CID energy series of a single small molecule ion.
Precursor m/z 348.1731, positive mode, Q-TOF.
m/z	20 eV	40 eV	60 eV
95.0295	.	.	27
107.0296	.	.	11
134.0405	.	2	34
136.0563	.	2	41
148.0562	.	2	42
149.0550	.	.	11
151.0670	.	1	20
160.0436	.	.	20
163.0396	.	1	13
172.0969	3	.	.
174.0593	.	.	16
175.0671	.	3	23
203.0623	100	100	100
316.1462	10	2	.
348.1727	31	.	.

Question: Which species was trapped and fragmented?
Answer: [M+H]+
Question: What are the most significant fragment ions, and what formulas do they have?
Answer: 316.1462 C17H19FN3O2+; 203.0623 C11H8FN2O+; 175.0671 C10H8FN2+; 174.0593 C10H7FN2+; 160.0436 C9H5FN2+; 95.0295 C6H4F+
Question: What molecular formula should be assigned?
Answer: C18H22FN3O3
Question: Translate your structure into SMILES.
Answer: COCC1CC(OC)CN1C(=O)c1cnn(-c2ccc(F)cc2)c1C
